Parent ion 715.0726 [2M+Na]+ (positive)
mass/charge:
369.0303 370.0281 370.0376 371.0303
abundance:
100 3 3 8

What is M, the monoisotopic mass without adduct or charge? 346.0406. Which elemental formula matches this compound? C11H14N4O5S2. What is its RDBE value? 7. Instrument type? Bruker timsTOF Pro 2. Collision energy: 40 eV. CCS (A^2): 235.4.
